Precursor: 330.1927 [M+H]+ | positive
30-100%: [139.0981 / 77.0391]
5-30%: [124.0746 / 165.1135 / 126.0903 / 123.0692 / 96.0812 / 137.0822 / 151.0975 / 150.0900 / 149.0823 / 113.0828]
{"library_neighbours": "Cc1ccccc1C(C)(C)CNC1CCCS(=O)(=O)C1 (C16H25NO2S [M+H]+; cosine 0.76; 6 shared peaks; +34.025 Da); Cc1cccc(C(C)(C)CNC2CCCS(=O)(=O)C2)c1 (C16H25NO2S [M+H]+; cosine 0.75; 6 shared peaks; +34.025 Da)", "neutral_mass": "329.1852", "formula": "C17H23N5O2", "fragments": "165.1135 C8H13N4+; 139.0981 C6H11N4+; 126.0903 C7H12NO+; 124.0746 C7H10NO+; 77.0391 C6H5+", "smiles": "CN(C)c1n[nH]c(C2CCN(C(=O)COc3ccccc3)CC2)n1", "instrument": "Bruker timsTOF Pro 2", "collision_energy": "60 eV", "ccs": "170.9"}
